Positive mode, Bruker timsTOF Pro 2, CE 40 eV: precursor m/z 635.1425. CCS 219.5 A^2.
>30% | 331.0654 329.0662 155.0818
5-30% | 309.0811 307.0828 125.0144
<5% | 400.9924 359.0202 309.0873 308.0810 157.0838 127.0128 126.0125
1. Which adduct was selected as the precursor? [2M+Na]+
2. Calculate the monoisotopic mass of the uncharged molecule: 306.0771
3. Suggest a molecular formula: C15H15ClN2O3
4. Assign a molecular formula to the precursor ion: C30H30Cl2N4NaO6+
5. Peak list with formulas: 329.0662 C15H15ClN2NaO3+; 155.0818 C7H11N2O2+; 125.0144 C7H6Cl+
6. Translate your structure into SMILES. O=C1CC(N(C(=O)Cc2ccccc2Cl)C2CC2)C(=O)N1
